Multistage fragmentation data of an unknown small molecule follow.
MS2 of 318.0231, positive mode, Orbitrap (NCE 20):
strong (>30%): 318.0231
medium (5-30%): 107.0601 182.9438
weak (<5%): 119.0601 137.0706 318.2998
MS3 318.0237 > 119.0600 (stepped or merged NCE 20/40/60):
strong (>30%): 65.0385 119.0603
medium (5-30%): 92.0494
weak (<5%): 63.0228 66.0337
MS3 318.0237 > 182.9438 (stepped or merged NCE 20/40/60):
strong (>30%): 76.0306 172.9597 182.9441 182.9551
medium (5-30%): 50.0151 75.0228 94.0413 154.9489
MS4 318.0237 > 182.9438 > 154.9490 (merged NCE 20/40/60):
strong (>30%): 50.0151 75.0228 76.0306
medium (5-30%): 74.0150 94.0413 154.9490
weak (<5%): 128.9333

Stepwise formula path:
C14H13BrN3O+ -(C7H6BrNO)-> C7H7N2+
C14H13BrN3O+ -(C7H9N3)-> C7H4BrO+ -(CO)-> C6H4Br+
Precursor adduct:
[M+H]+
Best-fit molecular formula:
C14H12BrN3O
Structure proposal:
O=C(c1cccc(Br)c1)N1CCc2ncncc2C1
